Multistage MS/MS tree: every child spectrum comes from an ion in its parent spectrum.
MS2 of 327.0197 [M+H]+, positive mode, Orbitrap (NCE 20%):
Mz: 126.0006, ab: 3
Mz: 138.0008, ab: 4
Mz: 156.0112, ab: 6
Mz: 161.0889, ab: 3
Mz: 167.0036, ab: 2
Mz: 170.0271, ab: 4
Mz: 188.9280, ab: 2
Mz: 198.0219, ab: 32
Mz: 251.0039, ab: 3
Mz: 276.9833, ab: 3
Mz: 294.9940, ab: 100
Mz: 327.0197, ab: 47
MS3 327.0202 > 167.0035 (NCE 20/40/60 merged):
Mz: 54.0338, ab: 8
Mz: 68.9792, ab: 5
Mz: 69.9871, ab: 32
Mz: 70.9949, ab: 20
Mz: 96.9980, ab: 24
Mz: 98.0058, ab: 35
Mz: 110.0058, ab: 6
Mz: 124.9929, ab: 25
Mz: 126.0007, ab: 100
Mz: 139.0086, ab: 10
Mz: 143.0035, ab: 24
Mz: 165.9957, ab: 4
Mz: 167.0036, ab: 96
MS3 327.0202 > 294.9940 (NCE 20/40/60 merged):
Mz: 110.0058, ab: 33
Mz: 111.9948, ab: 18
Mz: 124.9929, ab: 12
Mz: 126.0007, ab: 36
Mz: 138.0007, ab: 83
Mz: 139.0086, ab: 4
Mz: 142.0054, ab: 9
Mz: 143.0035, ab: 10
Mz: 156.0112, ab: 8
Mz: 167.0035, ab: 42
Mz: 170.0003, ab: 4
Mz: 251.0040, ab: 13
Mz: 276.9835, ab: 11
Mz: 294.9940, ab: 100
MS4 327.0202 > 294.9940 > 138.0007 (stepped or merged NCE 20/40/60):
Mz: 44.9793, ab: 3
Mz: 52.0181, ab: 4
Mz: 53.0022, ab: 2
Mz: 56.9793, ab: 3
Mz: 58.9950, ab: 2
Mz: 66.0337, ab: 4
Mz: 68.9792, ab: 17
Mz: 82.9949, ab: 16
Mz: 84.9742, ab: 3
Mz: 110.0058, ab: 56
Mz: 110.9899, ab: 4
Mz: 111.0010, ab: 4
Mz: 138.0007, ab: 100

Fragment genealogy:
C13H12ClN2O4S+ -(CH4O)-> C12H8ClN2O3S+ -(C6H4ClNO2)-> C6H4NOS+
FORMULA	C13H11ClN2O4S
SMILES	COC(=O)c1sccc1NC(=O)COc1cncc(Cl)c1
